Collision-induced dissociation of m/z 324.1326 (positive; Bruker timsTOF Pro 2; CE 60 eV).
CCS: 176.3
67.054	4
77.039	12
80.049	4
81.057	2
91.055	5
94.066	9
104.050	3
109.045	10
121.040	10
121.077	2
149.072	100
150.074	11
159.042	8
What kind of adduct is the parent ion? [M+H]+. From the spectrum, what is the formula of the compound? C16H16F3N3O. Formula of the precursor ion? C16H17F3N3O+. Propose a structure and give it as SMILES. O=C(NCc1ccc(C(F)(F)F)cc1)c1[nH]nc2c1CCCC2.
